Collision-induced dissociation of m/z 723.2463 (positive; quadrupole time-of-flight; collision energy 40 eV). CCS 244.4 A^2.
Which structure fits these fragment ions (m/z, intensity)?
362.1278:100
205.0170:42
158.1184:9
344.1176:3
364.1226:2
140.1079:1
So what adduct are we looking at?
[2M+H]+
Which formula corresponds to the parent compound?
C18H20ClN3O3
Assigned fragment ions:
205.0170 C10H6ClN2O+, 158.1184 C8H16NO2+
DBE:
10
Structural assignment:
N1(C(=O)c2c[nH]nc2-c2cccc(Cl)c2)CCCC(CCC(=O)O)C1
